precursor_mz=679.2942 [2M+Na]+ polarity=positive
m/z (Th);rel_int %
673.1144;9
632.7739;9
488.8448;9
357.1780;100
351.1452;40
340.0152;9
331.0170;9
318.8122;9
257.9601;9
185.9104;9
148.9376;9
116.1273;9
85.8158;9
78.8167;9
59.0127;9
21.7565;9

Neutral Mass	328.1535
Formula	C17H20N4O3
Smiles	C=C(C)C1OCCC1C(=O)Nc1nnc(-c2ccccc2OC)[nH]1
Instrument	Bruker timsTOF Pro 2
Collision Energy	40 eV
Ccs	250.3
